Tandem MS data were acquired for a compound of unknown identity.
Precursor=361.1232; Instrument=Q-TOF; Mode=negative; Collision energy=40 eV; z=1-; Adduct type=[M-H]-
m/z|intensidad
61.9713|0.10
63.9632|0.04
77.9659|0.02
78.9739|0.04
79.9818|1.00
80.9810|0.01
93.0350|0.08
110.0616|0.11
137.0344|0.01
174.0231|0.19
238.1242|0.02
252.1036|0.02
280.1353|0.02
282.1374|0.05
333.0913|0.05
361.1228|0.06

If [M-H]- is correct, the neutral compound is 361.1232 + 1.0073 = 362.1305 Da.
Accurate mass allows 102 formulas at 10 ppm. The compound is C18H22N2O4S (+1.2 ppm, 9 rings plus double bonds).
Consistent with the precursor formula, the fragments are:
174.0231 C6H8NO3S-, loss of C12H13NO
110.0616 C6H8NO-, loss of C12H13NO3S
93.0350 C6H5O-, loss of C12H16N2O3S
79.9818 H2NO2S-, loss of C18H19NO2
61.9713 NOS-, loss of C18H21NO3
Observed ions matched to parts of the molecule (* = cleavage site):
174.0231 *c1c(C)oc(C)c1S(N)(=O)=O
110.0616 *C(=O)NCC1(*)CCC1
93.0350 *c1c(C)oc(C)c1*
79.9818 *S(N)(=O)=O
We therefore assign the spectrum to Cc1oc(C)c(S(N)(=O)=O)c1C(=O)NCC1(c2ccccc2)CCC1, a compound of formula C18H22N2O4S.
